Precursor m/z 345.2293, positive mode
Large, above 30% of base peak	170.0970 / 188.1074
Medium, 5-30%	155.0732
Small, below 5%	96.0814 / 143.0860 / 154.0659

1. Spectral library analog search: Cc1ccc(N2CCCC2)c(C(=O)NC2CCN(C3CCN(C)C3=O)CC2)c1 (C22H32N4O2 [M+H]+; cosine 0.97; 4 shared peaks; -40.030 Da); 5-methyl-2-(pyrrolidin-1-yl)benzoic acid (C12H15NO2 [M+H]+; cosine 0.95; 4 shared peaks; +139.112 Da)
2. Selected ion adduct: [M+H]+
3. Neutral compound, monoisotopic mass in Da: 344.2212
4. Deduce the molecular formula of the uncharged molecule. C19H28N4O2
5. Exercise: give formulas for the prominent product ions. 188.1074 C12H14NO+, 170.0970 C12H12N+, 155.0732 C11H9N+
6. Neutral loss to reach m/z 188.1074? C7H15N3O
7. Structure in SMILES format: Cc1ccc(N2CCCC2)c(C(=O)NC2CCCN(CC(N)=O)C2)c1
8. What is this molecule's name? N-[1-(carbamoylmethyl)piperidin-3-yl]-5-methyl-2-(pyrrolidin-1-yl)benzamide
9. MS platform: Bruker timsTOF Pro 2
10. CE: 40 eV
11. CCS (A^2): 186.1
